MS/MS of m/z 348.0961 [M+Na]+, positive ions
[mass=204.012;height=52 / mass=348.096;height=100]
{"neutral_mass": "325.1063", "formula": "C17H15N3O4", "smiles": "Cc1ccc(CC(=O)Nc2cccc(-n3ccc(C(=O)O)n3)c2)o1", "instrument": "Orbitrap ID-X", "collision_energy": "NCE 30"}
